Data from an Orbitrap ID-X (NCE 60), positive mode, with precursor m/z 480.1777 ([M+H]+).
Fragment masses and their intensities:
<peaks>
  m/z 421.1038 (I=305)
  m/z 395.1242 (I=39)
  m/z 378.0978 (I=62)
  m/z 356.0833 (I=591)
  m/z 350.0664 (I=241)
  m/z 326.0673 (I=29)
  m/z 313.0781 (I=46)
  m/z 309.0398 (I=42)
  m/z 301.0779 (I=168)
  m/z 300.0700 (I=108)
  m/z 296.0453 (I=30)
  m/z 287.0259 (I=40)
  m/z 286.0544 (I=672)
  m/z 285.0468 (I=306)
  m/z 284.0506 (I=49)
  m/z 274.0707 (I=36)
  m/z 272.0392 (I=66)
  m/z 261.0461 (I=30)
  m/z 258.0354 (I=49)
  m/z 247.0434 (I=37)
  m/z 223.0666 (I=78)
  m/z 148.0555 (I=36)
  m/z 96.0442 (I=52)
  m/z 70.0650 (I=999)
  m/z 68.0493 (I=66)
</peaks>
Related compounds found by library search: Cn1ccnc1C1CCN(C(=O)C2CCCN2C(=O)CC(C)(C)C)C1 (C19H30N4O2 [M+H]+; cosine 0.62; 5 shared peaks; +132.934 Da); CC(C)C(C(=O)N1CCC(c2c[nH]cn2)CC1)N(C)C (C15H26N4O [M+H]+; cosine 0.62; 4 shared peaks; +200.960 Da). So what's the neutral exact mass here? 479.1700. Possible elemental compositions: C17H33Cl2F2N5O2S (+0.9 ppm), C23H25ClF3N5O (+0.9 ppm), C16H32Cl2FN5O6 (-2.0 ppm), C17H26F5N3O7 (+2.8 ppm), C27H30NO3PS (+4.2 ppm); 132 CHNOPSFCl formulas within 5 ppm. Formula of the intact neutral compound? C23H25ClF3N5O. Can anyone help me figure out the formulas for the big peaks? 421.1038 C20H17ClF3N4O+, 286.0544 C15H10ClFN3+, 70.0650 C4H8N+. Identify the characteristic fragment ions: 70.0650 = pyrrolinium (proline/pyrrolidine immonium). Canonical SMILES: CC(C)NC(=O)N1CCC(N=C2Nc3cc(F)ccc3N(CC(F)F)c3ccc(Cl)cc32)C1. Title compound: NVS-PAK1-1.
